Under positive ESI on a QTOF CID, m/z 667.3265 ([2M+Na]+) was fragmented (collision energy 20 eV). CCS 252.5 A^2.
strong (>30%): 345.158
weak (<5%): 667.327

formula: C20H22N2O2
fragments: 345.158 C20H22N2NaO2+
